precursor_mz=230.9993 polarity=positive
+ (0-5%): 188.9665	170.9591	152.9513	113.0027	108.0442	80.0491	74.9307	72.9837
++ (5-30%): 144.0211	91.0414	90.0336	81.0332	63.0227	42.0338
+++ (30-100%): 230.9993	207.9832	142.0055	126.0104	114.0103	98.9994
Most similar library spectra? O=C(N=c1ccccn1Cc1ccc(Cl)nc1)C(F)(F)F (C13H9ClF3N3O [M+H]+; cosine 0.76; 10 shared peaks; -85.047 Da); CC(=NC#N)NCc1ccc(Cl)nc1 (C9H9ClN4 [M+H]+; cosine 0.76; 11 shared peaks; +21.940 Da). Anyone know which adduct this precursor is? [M+H]+. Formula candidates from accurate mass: C5H10O6S2 (+0.6 ppm), C8H7ClN2O2S (+1.5 ppm), C5H8ClFN2O3S (-3.5 ppm), C6H9ClFO4P (+4.0 ppm); 8 CHNOPSFCl formulas within 5 ppm. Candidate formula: C8H7ClN2O2S. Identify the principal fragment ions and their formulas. 126.0104 C6H5ClN+; 90.0336 C6H4N+; 42.0338 C2H4N+. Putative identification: diazoxide. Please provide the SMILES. CC1=NS(=O)(=O)c2cc(Cl)ccc2N1. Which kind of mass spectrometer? Orbitrap ID-X. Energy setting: merged NCE 20/30/60.
